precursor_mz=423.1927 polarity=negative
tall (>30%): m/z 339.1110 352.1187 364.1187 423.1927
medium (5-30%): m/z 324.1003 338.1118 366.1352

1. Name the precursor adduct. [M-H]-
2. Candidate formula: C25H24N6O
3. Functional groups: phenol; tertiary amine; aniline nitrogen; benzene ring; piperazine; imidazole
4. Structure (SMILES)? CN1CCN(c2ccc3nc(-c4ccc5nc(-c6cccc(O)c6)[nH]c5c4)[nH]c3c2)CC1
5. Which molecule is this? meta-Hoechst
6. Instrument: Orbitrap ID-X
7. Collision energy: 60% (normalized)
